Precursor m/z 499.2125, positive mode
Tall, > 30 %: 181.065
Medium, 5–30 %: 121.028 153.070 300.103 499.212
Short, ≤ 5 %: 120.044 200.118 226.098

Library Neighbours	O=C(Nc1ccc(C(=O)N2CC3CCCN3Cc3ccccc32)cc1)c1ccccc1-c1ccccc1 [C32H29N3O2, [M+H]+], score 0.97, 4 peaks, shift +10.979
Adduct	[M+H]+
Candidate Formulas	C24H27F5N4O2 (-0.4 ppm), C32H26N4O2 (-0.7 ppm), C17H24F6N10O (+2.7 ppm), C28H35Cl2F3 (-3.1 ppm); 164 CHNOPSFCl formulas within 5 ppm
Formula	C32H26N4O2
Precursor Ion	C32H27N4O2+
Name	Conivaptan
Smiles	Cc1nc2c([nH]1)CCN(C(=O)c1ccc(NC(=O)c3ccccc3-c3ccccc3)cc1)c1ccccc1-2
Instrument	Orbitrap ID-X
Collision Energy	stepped or merged NCE 20/45/60
